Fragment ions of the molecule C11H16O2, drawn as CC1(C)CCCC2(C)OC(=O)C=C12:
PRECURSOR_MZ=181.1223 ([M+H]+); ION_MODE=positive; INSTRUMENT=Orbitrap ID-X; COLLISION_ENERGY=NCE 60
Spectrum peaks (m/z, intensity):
strong (>30%): 93.0696 91.0540 107.0853 79.0540 105.0697 55.0541 95.0489 67.0540
medium (5-30%): 41.0385 95.0853 81.0696 69.0696 43.0178 59.0489 119.0854 121.1010
